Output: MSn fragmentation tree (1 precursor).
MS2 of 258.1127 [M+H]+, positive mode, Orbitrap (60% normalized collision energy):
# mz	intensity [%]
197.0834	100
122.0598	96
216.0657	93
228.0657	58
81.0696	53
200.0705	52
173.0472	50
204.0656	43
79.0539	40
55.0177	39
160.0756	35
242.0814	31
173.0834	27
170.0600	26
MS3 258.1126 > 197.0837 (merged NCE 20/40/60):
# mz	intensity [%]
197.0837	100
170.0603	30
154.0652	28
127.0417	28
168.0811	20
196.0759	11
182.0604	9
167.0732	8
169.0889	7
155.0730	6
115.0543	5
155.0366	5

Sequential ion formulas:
C15H16NO3+ -(C2H5O2)-> C13H11NO+
Which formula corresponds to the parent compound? C15H15NO3
What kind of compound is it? Quinolines and derivatives / Quinolones and derivatives
Write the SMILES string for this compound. COc1ccc2[nH]c(=O)c3c(c2c1)OC(C)(C)C=C3
What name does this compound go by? Haplamine
